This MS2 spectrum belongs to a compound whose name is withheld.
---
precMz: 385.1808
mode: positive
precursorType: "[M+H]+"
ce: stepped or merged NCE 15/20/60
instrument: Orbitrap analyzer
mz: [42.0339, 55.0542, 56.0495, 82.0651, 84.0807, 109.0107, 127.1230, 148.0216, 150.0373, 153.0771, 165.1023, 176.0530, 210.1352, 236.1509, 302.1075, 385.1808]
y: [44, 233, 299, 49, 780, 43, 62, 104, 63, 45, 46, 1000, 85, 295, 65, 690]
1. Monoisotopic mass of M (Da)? 384.1732
2. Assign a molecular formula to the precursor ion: C19H25N6OS+
3. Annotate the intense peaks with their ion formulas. 176.0530 C10H10NS+, 84.0807 C5H10N+, 56.0495 C3H6N+
4. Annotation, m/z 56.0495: C3H6N+
5. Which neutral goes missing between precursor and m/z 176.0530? C9H15N5O
6. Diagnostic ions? 84.0807 = tetrahydropyridinium (piperidine type)
7. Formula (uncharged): C19H24N6OS
8. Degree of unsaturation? 11
9. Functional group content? amide; secondary amine; benzene ring; piperidine; thiazole
10. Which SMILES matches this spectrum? c12ccccc1sc(CC(C)NC(=O)c1nnn(C3CCNCC3)c1C)n2
